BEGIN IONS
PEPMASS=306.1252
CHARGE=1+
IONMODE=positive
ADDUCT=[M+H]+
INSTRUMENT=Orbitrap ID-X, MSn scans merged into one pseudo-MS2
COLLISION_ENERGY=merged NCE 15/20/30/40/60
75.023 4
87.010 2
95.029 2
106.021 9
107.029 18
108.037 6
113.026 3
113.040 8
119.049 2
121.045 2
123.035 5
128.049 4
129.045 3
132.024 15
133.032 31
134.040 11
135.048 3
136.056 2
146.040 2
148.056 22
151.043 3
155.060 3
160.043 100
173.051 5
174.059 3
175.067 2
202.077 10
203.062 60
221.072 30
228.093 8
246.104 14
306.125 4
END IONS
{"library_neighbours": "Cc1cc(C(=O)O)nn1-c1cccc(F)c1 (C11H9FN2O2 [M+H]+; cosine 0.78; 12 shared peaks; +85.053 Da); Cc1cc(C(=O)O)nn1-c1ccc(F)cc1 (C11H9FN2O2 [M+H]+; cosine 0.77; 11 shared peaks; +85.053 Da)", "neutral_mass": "305.1176", "formula": "C15H16FN3O3", "smiles": "COC(=O)C(C)NC(=O)c1cc(C)n(-c2cccc(F)c2)n1"}
